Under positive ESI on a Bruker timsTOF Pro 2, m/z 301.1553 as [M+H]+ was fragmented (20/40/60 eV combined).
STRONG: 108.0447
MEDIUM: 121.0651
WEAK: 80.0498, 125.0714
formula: C17H20N2O3
smiles: C(NC(=O)c1cc[nH]c1C)(c1ccccc1)C(C)C(=O)OC
